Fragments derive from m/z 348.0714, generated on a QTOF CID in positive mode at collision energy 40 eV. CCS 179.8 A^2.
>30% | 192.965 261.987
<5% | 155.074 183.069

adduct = [M+H]+
formula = C16H18BrN3O
fragments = 261.987 C12H9BrNO+; 183.069 C12H9NO+; 155.074 C11H9N+
rdbe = 9
smiles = Cn1c(C(=O)N2CCC(N)C2)ccc1-c1ccc(Br)cc1
